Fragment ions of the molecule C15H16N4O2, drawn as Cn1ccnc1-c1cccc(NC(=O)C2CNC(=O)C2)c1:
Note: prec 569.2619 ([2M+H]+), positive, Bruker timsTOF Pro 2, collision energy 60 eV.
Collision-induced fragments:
BEGIN PEAKS
174.102,6 <C10H12N3+>;
228.111,9 <C13H14N3O+>;
256.107,27 <C14H14N3O2+>;
268.108,21 <C15H14N3O2+>;
285.136,100 <C15H17N4O2+>
END PEAKS
